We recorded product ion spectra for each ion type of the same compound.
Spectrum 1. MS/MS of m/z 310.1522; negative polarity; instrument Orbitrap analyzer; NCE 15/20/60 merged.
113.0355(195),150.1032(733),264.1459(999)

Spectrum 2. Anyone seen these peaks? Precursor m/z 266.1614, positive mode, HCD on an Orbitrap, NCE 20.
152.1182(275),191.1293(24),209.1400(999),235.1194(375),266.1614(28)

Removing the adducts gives 265.1540 from 310.1522 as [M+HCOO]-; 265.1541 from 266.1614 as [M+H]+.
- Elemental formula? C12H19N5O2
- Major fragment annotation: from the [M+HCOO]- precursor, 264.1459 C12H18N5O2-, 150.1032 C8H12N3-, 113.0355 C4H5N2O2-
- Which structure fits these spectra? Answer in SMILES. CNC(=O)NCC(=O)N1CCC(c2cnc[nH]2)CC1
- Identify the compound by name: 1-{2-[4-(1H-imidazol-4-yl)piperidin-1-yl]-2-oxoethyl}-3-methylurea
